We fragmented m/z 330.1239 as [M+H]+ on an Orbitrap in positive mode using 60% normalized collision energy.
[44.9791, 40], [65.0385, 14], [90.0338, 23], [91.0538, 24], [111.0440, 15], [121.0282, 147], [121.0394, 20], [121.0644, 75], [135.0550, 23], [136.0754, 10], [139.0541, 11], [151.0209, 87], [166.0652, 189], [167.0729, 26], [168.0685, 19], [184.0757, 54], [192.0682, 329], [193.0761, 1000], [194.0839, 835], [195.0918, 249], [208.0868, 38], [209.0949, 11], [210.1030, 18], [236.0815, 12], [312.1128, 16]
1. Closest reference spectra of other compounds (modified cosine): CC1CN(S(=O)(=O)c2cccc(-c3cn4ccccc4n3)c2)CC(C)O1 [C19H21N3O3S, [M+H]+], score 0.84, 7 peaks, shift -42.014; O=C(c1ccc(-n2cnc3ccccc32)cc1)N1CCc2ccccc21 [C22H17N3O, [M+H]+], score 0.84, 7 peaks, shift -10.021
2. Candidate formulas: C11H17FN7O2P (+0.3 ppm), C20H15N3O2 (+0.6 ppm), C14H21Cl2N5 (-2.4 ppm), C15H16ClN7 (+3.2 ppm); 30 CHNOPSFCl formulas within 5 ppm
3. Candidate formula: C20H15N3O2
4. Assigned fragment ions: 194.0839 C13H10N2+; 193.0761 C13H9N2+; 192.0682 C13H8N2+
5. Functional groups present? amide, phenol, benzene ring, pyridine
6. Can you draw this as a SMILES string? O=C(NNc1c2ccccc2nc2ccccc12)c1ccc(O)cc1
7. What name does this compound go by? N'-(acridin-9-yl)-4-hydroxybenzohydrazide
